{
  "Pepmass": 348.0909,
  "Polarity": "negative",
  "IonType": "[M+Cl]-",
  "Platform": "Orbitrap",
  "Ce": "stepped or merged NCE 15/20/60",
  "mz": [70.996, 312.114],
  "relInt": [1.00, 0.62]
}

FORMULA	C12H19N5O3S
SMILES	COC(=O)N1CCN(CCNC(=O)c2snnc2C)CC1
